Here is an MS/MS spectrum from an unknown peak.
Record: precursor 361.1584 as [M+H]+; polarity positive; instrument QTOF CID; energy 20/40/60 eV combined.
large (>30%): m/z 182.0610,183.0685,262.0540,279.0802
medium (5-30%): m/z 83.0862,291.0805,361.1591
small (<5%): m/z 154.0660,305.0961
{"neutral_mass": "360.1508", "precursor_ion": "C19H25N2O3S+", "fragments": "262.0540 C13H12NO3S+, 183.0685 C12H9NO+, 182.0610 C12H8NO+", "formula": "C19H24N2O3S", "rdbe": "9", "groups": "secondary amine; benzene ring; pyridine", "smiles": "CC(NCc1cccnc1Oc1cccc(S(C)(=O)=O)c1)C1(C)CC1"}
